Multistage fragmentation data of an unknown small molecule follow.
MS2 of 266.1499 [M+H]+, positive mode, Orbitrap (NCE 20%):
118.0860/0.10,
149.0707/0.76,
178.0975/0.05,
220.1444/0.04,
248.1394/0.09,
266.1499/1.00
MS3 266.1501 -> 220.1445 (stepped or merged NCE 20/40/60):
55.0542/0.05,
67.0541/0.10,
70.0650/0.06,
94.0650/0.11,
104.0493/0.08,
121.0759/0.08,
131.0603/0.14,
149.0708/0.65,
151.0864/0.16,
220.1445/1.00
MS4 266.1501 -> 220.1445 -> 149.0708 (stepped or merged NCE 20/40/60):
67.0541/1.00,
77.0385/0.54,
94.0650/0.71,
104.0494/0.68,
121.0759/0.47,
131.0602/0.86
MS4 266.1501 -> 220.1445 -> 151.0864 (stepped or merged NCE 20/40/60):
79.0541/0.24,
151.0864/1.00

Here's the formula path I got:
C13H20N3O3+ -(CH2O2)-> C12H18N3O+ -(C4H9N)-> C8H9N2O+
C13H20N3O3+ -(CH2O2)-> C12H18N3O+ -(C4H7N)-> C8H11N2O+
Q: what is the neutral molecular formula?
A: C13H19N3O3
Q: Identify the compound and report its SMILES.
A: CC(C)c1ncncc1C(=O)NCC(C)(C)C(=O)O
